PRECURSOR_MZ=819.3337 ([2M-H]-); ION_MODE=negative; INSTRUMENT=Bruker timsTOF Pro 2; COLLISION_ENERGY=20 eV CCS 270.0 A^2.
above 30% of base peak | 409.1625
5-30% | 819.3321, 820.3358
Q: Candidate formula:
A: C20H22N6O4
Q: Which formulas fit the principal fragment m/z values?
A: 409.1625 C20H21N6O4-
